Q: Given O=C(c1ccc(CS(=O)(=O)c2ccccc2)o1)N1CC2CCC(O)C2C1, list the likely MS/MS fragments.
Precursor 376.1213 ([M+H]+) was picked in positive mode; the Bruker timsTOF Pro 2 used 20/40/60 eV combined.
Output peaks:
80.0260[5] "C5H4O+"
81.0341[26] "C5H5O+"
108.0211[18] "C6H4O2+"
110.0968[3] "C7H12N+"
125.0065[3] "C6H5OS+"
188.1073[3] "C12H14NO+"
206.1184[40] "C12H16NO2+"
216.1025[9] "C13H14NO2+"
217.1107[18] "C13H15NO2+"
234.1129[100] "C13H16NO3+"
235.1206[49] "C13H17NO3+"
249.0223[5] "C12H9O4S+"
358.1115[13] "C19H20NO4S+"
376.1218[93] "C19H22NO5S+"
